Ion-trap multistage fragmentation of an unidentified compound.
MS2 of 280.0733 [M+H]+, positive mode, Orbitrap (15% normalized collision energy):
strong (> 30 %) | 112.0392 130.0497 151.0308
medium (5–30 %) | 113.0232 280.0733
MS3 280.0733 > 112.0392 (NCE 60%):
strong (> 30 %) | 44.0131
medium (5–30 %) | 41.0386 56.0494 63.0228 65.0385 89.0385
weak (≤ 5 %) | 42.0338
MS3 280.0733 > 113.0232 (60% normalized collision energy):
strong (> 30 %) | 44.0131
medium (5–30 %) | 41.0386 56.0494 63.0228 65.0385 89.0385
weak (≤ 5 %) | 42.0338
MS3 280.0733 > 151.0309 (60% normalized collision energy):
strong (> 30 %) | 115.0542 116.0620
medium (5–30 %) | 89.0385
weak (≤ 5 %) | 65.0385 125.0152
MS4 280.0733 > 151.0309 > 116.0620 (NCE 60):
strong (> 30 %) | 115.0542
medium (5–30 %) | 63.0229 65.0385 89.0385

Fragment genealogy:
C14H15ClNO3+ -(C9H9ClO)-> C5H6NO2+
C14H15ClNO3+ -(C9H10ClN)-> C5H5O3+
C14H15ClNO3+ -(C5H7NO3)-> C9H8Cl+ -(Cl)-> C9H8+
FORMULA: C14H14ClNO3
SMILES: O=C(O)C1CC1C(=O)NC1CCc2c(Cl)cccc21
